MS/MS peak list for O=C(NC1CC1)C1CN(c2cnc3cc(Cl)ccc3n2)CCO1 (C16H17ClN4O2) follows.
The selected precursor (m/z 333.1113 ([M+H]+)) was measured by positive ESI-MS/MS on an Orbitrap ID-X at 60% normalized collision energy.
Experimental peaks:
248.0580	87
230.0476	18
220.0633	45
220.0268	20
219.0556	13
218.0478	13
206.0477	42
205.0398	9
204.0320	48
192.0320	86
181.0162	23
179.0368	44
177.0213	13
166.0291	52
165.0213	63
163.0057	12
138.9940	100
86.0596	27
68.0495	10
58.0652	18
